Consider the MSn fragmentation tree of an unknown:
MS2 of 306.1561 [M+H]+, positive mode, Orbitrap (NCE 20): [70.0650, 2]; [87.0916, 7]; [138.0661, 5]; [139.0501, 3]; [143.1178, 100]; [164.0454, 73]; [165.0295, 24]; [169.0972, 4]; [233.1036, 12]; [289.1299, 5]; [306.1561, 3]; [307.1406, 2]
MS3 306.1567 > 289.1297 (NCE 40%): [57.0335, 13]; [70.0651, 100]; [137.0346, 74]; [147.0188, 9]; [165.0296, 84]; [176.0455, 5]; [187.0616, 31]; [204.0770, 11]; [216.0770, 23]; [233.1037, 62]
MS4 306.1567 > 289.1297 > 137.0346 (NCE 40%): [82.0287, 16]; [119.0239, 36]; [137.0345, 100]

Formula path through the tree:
C14H20N5O3+ -(H3N)-> C14H17N4O3+ -(C8H12N2O)-> C6H5N2O2+
Predicted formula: C14H19N5O3
Predicted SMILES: CCC(=O)N1CCC(NC(=O)Nc2ccc(C(N)=O)nc2)C1
